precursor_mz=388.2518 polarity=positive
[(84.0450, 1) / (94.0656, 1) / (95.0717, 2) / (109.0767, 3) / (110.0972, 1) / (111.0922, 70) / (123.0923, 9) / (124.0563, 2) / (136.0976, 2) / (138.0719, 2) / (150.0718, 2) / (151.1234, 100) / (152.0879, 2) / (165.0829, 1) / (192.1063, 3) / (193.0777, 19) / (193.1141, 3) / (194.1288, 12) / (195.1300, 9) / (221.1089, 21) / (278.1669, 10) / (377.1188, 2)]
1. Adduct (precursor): [M+H]+
2. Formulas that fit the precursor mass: C21H30FN5O (+2.8 ppm), C15H32F3N5O3 (-3.1 ppm), C16H33N7O2S (+7.4 ppm); 32 CHNOPSFCl formulas within 10 ppm
3. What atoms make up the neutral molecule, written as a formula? C21H30FN5O
4. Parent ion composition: C21H31FN5O+
5. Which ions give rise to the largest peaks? 221.1089 C12H14FN2O+; 151.1234 C9H15N2+; 111.0922 C6H11N2+
6. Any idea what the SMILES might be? CCC(NC(=O)N1CCCN(c2ccccc2F)CC1)c1c(C)nn(C)c1C
7. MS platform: Bruker timsTOF Pro 2
8. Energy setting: 20/40/60 eV combined
9. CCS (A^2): 183.9
